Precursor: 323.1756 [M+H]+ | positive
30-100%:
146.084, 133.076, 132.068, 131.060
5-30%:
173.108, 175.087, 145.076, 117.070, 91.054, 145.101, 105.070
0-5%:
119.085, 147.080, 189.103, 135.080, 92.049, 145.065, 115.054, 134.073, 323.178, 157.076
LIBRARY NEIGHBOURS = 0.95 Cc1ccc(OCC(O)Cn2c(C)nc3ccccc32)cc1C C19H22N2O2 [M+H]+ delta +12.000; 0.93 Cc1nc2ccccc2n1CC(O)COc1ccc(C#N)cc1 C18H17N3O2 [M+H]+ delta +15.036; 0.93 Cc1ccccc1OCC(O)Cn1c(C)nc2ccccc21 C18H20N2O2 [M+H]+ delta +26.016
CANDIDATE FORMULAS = C12H24ClFN6O (-0.3 ppm), C20H22N2O2 (+0.6 ppm), C17H26ClF3 (+2.5 ppm); 14 CHNOPSFCl formulas within 5 ppm
FORMULA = C20H22N2O2
SMILES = Cc1nc2ccccc2n1CC(O)COc1ccc2c(c1)CCC2
INSTRUMENT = Orbitrap ID-X
COLLISION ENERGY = NCE 60%
